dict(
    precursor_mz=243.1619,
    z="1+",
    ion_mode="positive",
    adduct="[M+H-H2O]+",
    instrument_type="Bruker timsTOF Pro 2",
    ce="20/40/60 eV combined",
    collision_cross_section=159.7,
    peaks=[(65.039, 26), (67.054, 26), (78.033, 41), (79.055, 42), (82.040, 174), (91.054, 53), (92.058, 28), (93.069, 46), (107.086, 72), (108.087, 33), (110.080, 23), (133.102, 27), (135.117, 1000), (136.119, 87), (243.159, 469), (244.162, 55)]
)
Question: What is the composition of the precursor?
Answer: C14H19N4+
Question: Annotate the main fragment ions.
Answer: 135.117 C10H15+, 107.086 C8H11+, 93.069 C7H9+, 82.040 C3H4N3+, 79.055 C6H7+
Question: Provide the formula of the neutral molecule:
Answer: C14H20N4O
Question: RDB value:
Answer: 7
Question: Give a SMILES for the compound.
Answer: O=C(NCc1nnc[nH]1)C12CC3CC(CC(C3)C1)C2
